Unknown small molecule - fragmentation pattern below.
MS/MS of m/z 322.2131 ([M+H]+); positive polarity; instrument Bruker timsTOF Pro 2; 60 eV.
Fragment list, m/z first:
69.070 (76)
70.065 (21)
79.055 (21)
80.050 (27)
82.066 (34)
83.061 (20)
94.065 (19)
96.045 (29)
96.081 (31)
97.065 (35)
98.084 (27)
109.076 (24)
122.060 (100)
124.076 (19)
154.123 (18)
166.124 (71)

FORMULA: C17H27N3O3
SMILES: Cc1cc(CN2CCCN(C(=O)C3(C(C)C)COC3)CC2)no1
